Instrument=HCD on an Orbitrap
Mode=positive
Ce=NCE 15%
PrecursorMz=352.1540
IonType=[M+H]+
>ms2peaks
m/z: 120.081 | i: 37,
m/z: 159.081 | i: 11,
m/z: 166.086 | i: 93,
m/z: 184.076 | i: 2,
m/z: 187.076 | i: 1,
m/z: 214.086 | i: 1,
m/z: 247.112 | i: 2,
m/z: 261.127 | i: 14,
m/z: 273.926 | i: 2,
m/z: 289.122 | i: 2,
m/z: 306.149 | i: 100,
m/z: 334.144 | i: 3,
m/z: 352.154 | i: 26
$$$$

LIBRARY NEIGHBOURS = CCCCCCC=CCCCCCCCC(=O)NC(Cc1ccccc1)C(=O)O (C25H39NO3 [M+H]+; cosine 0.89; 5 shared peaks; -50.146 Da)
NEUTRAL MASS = 351.1471
FORMULA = C21H21NO4
SMILES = Cc1cc2occ(CC(=O)NC(Cc3ccccc3)C(=O)O)c2cc1C
